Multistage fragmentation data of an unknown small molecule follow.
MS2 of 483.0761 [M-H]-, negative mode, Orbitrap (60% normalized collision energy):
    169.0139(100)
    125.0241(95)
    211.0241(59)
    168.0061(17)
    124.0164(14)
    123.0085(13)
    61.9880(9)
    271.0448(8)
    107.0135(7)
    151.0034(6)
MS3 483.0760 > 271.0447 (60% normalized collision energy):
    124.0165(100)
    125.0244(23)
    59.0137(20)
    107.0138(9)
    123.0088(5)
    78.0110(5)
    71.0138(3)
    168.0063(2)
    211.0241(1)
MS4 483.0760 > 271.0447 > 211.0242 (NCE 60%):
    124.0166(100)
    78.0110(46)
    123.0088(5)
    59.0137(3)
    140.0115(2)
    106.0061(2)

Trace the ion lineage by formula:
C20H19O14- -(C9H8O6)-> C11H11O8- -(C2H4O2)-> C9H7O6-
1. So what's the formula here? C20H20O14
2. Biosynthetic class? Shikimates and Phenylpropanoids; Phenolic acids (C6-C1)
3. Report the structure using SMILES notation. O=C(OCC1OC(OC(=O)c2cc(O)c(O)c(O)c2)C(O)C(O)C1O)c1cc(O)c(O)c(O)c1
4. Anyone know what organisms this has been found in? Phyllanthus emblica, Terminalia chebula, Vachellia tortilis, Vachellia nilotica and others
